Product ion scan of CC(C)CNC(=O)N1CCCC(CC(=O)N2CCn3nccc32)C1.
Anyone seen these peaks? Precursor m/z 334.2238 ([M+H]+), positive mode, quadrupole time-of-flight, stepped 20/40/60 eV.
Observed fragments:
Major (> 30 %) | 110.0717 261.1354 126.0919 235.1563 334.2249
Moderate (5–30 %) | 108.0561 124.0761 81.0701
Minor (≤ 5 %) | 136.0511 79.0545 83.0490 152.0718
